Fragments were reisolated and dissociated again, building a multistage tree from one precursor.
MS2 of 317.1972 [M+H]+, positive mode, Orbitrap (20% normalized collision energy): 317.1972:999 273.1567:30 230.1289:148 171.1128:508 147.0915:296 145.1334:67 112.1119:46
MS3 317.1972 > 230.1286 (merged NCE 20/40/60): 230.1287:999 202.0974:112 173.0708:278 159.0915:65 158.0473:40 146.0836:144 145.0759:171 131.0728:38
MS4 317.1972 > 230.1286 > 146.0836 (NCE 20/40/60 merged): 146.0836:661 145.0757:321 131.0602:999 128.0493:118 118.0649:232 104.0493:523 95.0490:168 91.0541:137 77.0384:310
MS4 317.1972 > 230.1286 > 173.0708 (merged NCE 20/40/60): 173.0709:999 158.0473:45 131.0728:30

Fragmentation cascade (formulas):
C17H25N4O2+ -(C4H9NO)-> C13H16N3O+ -(C4H6NO)-> C9H10N2+
C17H25N4O2+ -(C4H9NO)-> C13H16N3O+ -(C3H7N)-> C10H9N2O+
Which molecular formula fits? C17H24N4O2. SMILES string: Cn1cc(NC(=O)NCCCN2CCOCC2)c2ccccc21.
